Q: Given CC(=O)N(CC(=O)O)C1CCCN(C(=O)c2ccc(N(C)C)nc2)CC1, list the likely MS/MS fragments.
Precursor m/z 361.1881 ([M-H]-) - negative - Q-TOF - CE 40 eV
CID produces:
strong (>30%): 121.0771 [C7H9N2-] 275.1885 [C15H23N4O-] 319.1787 [C16H23N4O3-]
medium (5-30%): 72.0465 [C3H6NO-] 164.0799 164.0836 [C8H10N3O-] 246.1602 [C14H20N3O-]
weak (<5%): 188.0822 [C10H10N3O-]
CCS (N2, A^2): 190.0
